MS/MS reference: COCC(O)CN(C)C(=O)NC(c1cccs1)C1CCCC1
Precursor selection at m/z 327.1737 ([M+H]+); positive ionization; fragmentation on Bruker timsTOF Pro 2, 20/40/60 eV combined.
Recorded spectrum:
(81.070, 4) <C6H9+>
(88.076, 4) <C4H10NO+>
(97.011, 100) <C5H5S+>
(98.097, 11) <C6H12N+>
(99.007, 5)
(120.103, 51) <C5H14NO2+>
(165.074, 23) <C10H13S+>
(243.171, 4) <C12H23N2O3+>
